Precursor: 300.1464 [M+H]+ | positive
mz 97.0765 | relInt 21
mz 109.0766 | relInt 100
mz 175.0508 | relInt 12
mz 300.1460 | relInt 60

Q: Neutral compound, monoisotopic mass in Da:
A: 299.1382
Q: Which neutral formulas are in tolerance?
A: C10H20F3N5S (-0.1 ppm), C15H17N5O2 (+3.0 ppm), C14H22ClN3O2 (-3.1 ppm); 26 CHNOPSFCl formulas within 10 ppm
Q: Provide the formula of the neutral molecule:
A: C15H17N5O2
Q: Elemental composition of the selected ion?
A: C15H18N5O2+
Q: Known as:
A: N-[(1,5-dimethyl-1H-pyrazol-4-yl)methyl]-1-methyl-2-oxo-2,3-dihydro-1H-1,3-benzodiazole-5-carboxamide
Q: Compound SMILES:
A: Cc1c(CNC(=O)c2ccc3c(c2)[nH]c(=O)n3C)cnn1C
Q: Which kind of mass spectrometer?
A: Bruker timsTOF Pro 2
Q: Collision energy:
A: 20 eV
Q: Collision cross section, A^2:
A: 180.8
